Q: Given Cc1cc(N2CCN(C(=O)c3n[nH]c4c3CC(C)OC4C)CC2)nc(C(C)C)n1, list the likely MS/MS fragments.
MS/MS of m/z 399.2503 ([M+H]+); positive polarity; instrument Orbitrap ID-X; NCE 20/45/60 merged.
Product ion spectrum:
strong (>30%): 221.176 399.250
medium (5-30%): 135.055 153.066 178.134 197.092 204.113
weak (<5%): 70.065 137.107 152.118 222.124 248.139
